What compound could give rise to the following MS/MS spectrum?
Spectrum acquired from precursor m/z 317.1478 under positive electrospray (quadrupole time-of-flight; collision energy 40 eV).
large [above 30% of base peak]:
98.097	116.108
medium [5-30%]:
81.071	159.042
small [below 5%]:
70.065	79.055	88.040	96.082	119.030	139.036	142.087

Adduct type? [M+H]+. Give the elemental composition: C15H19F3N2O2. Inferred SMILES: O=C(NCCc1cc(F)c(F)c(F)c1)N1CCCC(CO)C1. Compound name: 3-(hydroxymethyl)-N-[2-(3,4,5-trifluorophenyl)ethyl]piperidine-1-carboxamide.
